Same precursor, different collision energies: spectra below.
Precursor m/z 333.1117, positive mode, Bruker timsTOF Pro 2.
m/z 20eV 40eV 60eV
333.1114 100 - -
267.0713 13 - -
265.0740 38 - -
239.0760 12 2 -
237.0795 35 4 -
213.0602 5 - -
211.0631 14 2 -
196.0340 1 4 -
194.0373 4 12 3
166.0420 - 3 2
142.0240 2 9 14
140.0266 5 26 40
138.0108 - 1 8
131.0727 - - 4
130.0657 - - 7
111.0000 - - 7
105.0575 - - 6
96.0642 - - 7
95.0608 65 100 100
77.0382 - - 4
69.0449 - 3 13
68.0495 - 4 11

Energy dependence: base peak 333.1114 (C16H18ClN4O2+) at low CE -> 95.0608 (C5H7N2+) at high CE.
adduct: [M+H]+
formula: C16H17ClN4O2
smiles: CC(C(=O)NC1CCN(c2ccc(Cl)cc2)C1=O)n1cccn1
